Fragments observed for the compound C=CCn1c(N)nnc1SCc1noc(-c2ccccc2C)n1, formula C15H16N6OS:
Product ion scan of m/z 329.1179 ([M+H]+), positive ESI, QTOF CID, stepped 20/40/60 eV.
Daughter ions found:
strong (>30%): 119.0507 329.1184
medium (5-30%): 91.0554 118.0662 141.0240 157.0552
weak (<5%): 116.0160 117.0238 117.0587 123.0675 156.0471 175.0876 204.0217
Collision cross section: 176.8
